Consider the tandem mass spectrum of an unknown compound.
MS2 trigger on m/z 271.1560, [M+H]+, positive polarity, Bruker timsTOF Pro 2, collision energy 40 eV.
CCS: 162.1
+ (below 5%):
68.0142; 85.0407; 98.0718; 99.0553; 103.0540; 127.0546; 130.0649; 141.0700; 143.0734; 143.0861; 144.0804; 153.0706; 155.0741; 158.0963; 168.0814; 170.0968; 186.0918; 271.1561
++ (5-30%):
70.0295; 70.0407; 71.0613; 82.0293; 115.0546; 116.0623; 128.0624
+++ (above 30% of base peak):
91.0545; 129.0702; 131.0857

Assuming [M+H]+, subtracting the adduct gives 271.1560 - 1.0073 = 270.1487 Da for the neutral.
Exam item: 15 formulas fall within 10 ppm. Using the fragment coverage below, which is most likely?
C12H19FN4O2 -1.8 ppm, 68%
C15H18N4O +2.5 ppm, 89%
C13H23N2O2P -3.7 ppm, 66%
C8H15FN10 +8.2 ppm, 85%
Highest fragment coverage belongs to C15H18N4O, which deviates by +2.5 ppm and has RDBE 9.
Product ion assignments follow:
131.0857 C10H11+, loss of C5H8N4O
129.0702 C10H9+, loss of C5H10N4O
128.0624 C10H8+, loss of C5H11N4O
116.0623 C9H8+, loss of C6H11N4O
91.0545 C7H7+, loss of C8H12N4O; benzyl/tropylium
82.0293 C4H4NO+, loss of C11H15N3
70.0295 C3H4NO+, loss of C12H15N3
Formula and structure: C15H18N4O; C1(CNC(=O)c2cnnn2CC)Cc2ccccc2C1
